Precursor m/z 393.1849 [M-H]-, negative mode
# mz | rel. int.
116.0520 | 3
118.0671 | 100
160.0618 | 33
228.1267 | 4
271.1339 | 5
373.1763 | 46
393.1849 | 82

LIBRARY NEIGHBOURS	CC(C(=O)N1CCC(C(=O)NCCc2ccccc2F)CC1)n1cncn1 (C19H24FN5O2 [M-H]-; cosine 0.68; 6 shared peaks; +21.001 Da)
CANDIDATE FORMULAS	C15H31ClN6O2S (+1.0 ppm), C21H23FN6O (+1.1 ppm), C23H26N2O4 (+7.4 ppm); 86 CHNOPSFCl formulas within 10 ppm
FORMULA	C21H23FN6O
FRAGMENTS	373.1763 C21H21N6O-; 271.1339 C15H16FN4-; 160.0618 C7H6N5-
GROUPS	amide, benzene ring, piperidine, pyrazole, aryl fluoride
SMILES	n1(-c2cncc(N3CCC(C(=O)NCCc4ccccc4F)CC3)n2)cccn1
INSTRUMENT	Bruker timsTOF Pro 2
COLLISION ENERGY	20 eV
CCS	199.9
